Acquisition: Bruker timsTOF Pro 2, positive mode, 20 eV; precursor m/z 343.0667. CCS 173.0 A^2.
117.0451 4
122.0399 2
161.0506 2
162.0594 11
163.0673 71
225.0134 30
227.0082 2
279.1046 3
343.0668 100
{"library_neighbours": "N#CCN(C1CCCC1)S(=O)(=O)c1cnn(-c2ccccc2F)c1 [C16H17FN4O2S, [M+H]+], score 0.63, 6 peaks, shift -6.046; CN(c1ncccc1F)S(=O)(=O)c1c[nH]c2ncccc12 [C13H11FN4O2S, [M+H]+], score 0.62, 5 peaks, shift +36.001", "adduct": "[M+H]+", "formula": "C16H11FN4O2S", "fragments": "225.0134 C9H6FN2O2S+, 163.0673 C9H8FN2+, 117.0451 C7H5N2+", "groups": "aniline nitrogen, nitrile, sulfonamide, benzene ring, pyrazole, aryl fluoride", "smiles": "N#Cc1ccccc1NS(=O)(=O)c1cnn(-c2ccccc2F)c1"}
